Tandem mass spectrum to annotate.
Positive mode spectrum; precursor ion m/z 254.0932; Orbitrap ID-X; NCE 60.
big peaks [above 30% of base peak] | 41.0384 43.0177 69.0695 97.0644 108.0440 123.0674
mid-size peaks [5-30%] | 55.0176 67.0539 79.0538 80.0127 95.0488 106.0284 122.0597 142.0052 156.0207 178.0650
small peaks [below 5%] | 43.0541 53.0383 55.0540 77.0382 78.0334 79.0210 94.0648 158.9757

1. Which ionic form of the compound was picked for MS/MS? [M+H]+
2. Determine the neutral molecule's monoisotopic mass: 253.0870
3. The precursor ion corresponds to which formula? C13H17ClNO2+
4. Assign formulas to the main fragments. 123.0674 C7H9NO+; 108.0440 C6H6NO+; 97.0644 C6H9O+; 69.0695 C5H9+; 41.0384 C3H5+
5. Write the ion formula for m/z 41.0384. C3H5+
6. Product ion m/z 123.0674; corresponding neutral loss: C6H8ClO
7. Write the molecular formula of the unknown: C13H16ClNO2
8. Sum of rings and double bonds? 6
9. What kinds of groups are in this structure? amide; methoxy; benzene ring; aryl chloride
10. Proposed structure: COc1ccc(NC(=O)C2CC2(C)C)cc1Cl
